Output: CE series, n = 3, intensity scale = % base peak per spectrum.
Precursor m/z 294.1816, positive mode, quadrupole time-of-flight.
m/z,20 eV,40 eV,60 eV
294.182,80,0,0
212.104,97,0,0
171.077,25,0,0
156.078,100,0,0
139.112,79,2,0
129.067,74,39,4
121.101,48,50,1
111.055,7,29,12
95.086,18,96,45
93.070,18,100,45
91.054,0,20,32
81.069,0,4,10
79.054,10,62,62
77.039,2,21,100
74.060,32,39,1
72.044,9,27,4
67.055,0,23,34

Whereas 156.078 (C6H10N3O2+) is the most intense fragment under gentle conditions, 77.039 (C6H5+) prevails under harsh ones.
1. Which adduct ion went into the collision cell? [M+H]+
2. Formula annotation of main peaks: 212.104 C9H14N3O3+; 156.078 C6H10N3O2+; 139.112 C9H15O+; 129.067 C5H9N2O2+; 121.101 C9H13+; 111.055 C5H7N2O+; 95.086 C7H11+; 93.070 C7H9+
3. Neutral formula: C15H23N3O3
4. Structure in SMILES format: Cc1noc(C)c1NC(=O)NC1CCOC2(CCCC2)C1
